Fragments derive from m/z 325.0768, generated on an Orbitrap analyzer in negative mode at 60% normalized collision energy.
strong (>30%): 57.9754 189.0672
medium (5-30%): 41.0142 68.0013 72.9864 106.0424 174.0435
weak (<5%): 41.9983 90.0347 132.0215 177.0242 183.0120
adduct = [M-H]-
formula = C16H14N4O2S
smiles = COc1ccc(CC(=O)Nc2nnc(-c3cccnc3)s2)cc1
name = EiM08-38386
